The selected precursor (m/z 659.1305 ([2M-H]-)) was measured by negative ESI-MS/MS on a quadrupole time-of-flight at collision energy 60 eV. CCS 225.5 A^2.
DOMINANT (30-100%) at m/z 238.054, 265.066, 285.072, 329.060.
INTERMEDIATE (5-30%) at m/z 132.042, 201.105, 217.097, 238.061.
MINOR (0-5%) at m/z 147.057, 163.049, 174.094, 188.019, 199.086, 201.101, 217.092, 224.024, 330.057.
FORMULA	C13H15FN2O5S
GROUPS	carboxylic acid, amide, sulfonamide, benzene ring, pyrrolidine, aryl fluoride
SMILES	CNS(=O)(=O)c1cc(C(=O)N2CCC(C(=O)O)C2)ccc1F
